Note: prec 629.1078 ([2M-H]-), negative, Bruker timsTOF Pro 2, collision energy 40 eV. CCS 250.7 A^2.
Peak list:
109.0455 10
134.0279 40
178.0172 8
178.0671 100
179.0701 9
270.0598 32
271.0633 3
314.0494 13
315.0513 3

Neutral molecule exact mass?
315.0577
Elemental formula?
C13H14FNO5S
Connectivity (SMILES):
O=C(O)C1CS(=O)(=O)CCN1C(=O)Cc1ccc(F)cc1
